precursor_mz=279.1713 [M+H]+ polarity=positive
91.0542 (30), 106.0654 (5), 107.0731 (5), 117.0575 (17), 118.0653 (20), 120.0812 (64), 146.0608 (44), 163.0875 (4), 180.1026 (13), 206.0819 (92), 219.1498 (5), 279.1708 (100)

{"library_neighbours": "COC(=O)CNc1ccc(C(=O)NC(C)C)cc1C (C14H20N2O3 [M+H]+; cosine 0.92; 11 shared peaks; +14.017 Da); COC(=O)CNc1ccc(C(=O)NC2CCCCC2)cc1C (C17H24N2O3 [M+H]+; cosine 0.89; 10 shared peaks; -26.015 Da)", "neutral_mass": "278.1630", "candidate_formulas": "C14H27ClO3 (-3.1 ppm), C15H22N2O3 (+3.5 ppm), C9H23N6O2P (+7.2 ppm); 14 CHNOPSFCl formulas within 10 ppm", "formula": "C15H22N2O3", "precursor_ion": "C15H23N2O3+", "groups": "ester, amide, methoxy, aniline nitrogen, benzene ring", "name": "methyl 2-({2-methyl-4-[(2-methylpropyl)carbamoyl]phenyl}amino)acetate", "smiles": "COC(=O)CNc1ccc(C(=O)NCC(C)C)cc1C", "instrument": "Bruker timsTOF Pro 2", "collision_energy": "20/40/60 eV combined", "ccs": "172.7"}
